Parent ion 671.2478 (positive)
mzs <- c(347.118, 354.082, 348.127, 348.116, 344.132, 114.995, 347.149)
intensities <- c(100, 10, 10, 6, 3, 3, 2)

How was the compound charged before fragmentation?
[2M+Na]+
Provide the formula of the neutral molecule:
C16H18F2N2O3
Which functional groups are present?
amide; benzene ring; pyrrolidine; aryl fluoride
Which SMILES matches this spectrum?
NC(=O)C12CCCC1CN(C(=O)COc1cc(F)cc(F)c1)C2
Instrument:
Bruker timsTOF Pro 2
Energy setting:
60 eV
Collision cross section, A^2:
242.3
